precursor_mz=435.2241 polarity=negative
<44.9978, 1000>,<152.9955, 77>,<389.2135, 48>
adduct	[M+HCOO]-
candidate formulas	C15H30F4N4O3 (+1.3 ppm), C19H34O8 (+1.4 ppm), C20H30N4O4 (-2.1 ppm), C11H32FN8O4P (-2.4 ppm), C15H33F3N4O2S (-4.4 ppm); 24 CHNOPSFCl formulas within 5 ppm
formula	C19H34O8
class	Fatty Acyls / Fatty acyl glycosides
smiles	CC(C=CC1(O)C(C)CC(O)CC1(C)C)OC1OC(CO)C(O)C(O)C1O
name	(3S,5R,6S,7E,9x)-7-Megastigmene-3,6,9-triol 9-glucoside
reported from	Sedum sarmentosum, Alangium premnifolium, Breynia vitis-idaea, Breynia officinalis and 2 more
instrument	Orbitrap ID-X
collision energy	NCE 20%
